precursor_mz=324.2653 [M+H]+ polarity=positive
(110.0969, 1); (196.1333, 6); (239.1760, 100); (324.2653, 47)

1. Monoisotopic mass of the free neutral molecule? 323.2573
2. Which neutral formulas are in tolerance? C18H33N3O2 (+2.3 ppm), C11H30FN9O (+7.1 ppm), C13H31F2N7 (-8.9 ppm); 7 CHNOPSFCl formulas within 10 ppm
3. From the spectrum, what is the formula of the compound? C18H33N3O2
4. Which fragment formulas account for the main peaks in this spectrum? 239.1760 C13H23N2O2+, 196.1333 C11H18NO2+
5. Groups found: amide; tertiary amine; piperidine
6. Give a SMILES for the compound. CC1CCOC1C(=O)NCC1(N2CCCCC2)CCN(C)CC1
7. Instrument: Bruker timsTOF Pro 2
8. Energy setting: 20 eV
9. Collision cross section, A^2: 178.1
